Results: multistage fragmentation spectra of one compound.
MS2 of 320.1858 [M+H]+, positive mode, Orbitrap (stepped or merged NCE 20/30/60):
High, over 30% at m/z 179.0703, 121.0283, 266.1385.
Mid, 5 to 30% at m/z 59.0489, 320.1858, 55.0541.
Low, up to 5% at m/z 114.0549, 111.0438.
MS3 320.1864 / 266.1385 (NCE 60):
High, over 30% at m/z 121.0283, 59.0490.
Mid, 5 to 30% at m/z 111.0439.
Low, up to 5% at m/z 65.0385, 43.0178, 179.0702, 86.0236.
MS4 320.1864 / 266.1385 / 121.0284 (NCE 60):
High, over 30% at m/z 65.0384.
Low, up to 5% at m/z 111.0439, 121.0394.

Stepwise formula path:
C18H26NO4+, minus C4H6 gives C14H20NO4+, minus C7H15NO2 gives C7H5O2+
Which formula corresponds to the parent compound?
C18H25NO4
Structure, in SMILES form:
COCCOc1ccc(C(=O)N2CCC(OCC3CC3)C2)cc1
